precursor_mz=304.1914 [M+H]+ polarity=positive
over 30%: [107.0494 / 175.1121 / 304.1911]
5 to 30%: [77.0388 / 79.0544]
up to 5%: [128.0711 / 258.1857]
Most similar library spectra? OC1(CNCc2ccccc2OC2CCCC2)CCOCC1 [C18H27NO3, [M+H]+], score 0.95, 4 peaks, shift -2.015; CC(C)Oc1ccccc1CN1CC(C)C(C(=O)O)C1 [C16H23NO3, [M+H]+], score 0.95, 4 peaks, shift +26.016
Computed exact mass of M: 303.1834
Formula: C18H25NO3
Which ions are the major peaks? 175.1121 C12H15O+, 107.0494 C7H7O+, 77.0388 C6H5+
Motif-indicating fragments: 77.0388 = phenyl
Write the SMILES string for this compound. c1(OC2CCCC2)cccc(CN2CCCCC2C(=O)O)c1
Which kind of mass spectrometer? Bruker timsTOF Pro 2
CE: 20/40/60 eV combined
Collision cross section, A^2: 179.2
